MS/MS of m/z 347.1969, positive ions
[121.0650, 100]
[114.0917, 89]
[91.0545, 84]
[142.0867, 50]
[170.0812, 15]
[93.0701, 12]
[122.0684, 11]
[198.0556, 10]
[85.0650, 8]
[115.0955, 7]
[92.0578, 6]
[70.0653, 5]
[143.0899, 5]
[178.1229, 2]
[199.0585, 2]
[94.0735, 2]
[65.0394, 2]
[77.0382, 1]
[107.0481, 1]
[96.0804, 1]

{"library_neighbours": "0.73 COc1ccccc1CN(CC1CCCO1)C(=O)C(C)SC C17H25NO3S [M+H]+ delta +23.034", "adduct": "[M+H]+", "candidate_formulas": "C19H26N2O4 (+1.1 ppm), C17H31O5P (-3.7 ppm), C15H22N8O2 (+8.8 ppm); 38 CHNOPSFCl formulas within 10 ppm", "formula": "C19H26N2O4", "diagnostic_ions": "91.0545 = benzyl/tropylium", "rdbe": "8", "smiles": "COc1ccccc1CN(C(=O)CN1CCCCC(O)C1=O)C1CC1", "instrument": "Bruker timsTOF Pro 2", "collision_energy": "40 eV", "ccs": "179.2"}
